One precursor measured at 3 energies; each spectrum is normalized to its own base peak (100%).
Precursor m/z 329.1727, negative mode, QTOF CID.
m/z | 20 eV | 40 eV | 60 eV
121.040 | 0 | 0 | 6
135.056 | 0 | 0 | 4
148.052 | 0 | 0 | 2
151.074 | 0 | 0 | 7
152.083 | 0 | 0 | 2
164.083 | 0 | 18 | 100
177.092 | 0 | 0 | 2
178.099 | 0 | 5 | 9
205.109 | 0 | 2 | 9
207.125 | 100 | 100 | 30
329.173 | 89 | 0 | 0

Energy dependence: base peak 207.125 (C10H15N4O-) at low CE -> 164.083 (C8H10N3O-) at high CE.
Q: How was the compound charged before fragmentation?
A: [M-H]-
Q: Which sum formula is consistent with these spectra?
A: C16H22N6O2
Q: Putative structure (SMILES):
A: Oc1cc(C2CCN(C(=O)Cn3cc(C)cn3)C2)nc(N(C)C)n1
